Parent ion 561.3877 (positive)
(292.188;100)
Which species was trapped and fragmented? [2M+Na]+. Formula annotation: C15H27NO3. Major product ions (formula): 292.188 C15H27NNaO3+. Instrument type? Bruker timsTOF Pro 2. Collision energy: 20/40/60 eV combined. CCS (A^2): 224.4.
